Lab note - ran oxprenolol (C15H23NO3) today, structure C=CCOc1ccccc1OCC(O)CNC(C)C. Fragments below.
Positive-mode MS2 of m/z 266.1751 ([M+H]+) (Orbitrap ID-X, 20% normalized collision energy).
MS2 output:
72.081:999[C4H10N+] 266.175:989[C15H24NO3+] 116.107:502[C6H14NO+] 225.136:441[C12H19NO3+] 98.097:102[C6H12N+] 248.165:75[C15H22NO2+] 189.091:66[C12H13O2+] 74.060:54[C3H8NO+] 58.065:53[C3H8N+] 56.050:51[C3H6N+] 206.118:51[C12H16NO2+] 224.128:33[C12H18NO3+] 102.091:25[C5H12NO+] 163.076:25[C10H11O2+]
